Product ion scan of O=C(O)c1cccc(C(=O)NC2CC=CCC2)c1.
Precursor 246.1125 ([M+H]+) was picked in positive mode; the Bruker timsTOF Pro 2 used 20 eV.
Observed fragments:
strong (>30%): 149.024 [C8H5O3+] 166.051 [C8H8NO3+] 246.113 [C14H16NO3+]
medium (5-30%): 79.055 [C6H7+] 81.071 [C6H9+]
CCS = 159.4
